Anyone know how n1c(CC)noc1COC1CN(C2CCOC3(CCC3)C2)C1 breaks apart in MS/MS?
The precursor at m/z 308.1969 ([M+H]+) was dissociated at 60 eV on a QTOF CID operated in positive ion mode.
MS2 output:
moderate (5-30%) at m/z 82.029; 83.061; 96.082.
intense (30-100%) at m/z 67.055; 71.049; 77.039; 79.055; 80.049; 81.070; 82.066; 91.054; 93.070; 94.066; 95.086; 108.081; 110.097.
